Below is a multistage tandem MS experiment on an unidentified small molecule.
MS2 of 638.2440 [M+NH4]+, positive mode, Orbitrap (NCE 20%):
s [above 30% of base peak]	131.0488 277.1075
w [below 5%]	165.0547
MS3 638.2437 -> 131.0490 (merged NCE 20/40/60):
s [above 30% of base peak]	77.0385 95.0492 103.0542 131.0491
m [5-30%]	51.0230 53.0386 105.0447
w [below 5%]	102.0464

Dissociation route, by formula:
C30H40NO14+ -(C21H33NO13)-> C9H7O+
Which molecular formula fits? C30H36O14. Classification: Prenol lipids / Terpene glycosides. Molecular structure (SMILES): CC1=CC(=O)C2(OC3OC(C)C(O)C(OC(=O)C=Cc4ccccc4)C3O)C=COC(OC3OC(CO)C(O)C(O)C3O)C12.
